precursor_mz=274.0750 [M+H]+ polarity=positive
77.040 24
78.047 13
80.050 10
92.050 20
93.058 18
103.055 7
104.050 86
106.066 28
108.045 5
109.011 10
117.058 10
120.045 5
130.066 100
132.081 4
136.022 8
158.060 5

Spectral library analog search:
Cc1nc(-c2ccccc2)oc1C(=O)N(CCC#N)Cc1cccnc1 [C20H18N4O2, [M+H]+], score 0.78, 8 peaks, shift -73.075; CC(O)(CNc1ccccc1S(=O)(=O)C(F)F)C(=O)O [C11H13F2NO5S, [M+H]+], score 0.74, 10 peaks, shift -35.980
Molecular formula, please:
C11H15NO5S
Can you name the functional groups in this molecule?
carboxylic acid; sulfone; alcohol; aniline nitrogen; benzene ring
What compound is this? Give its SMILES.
CC(O)(CNc1ccccc1S(C)(=O)=O)C(=O)O
MS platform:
Bruker timsTOF Pro 2
CE:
60 eV
Collision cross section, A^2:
156.5
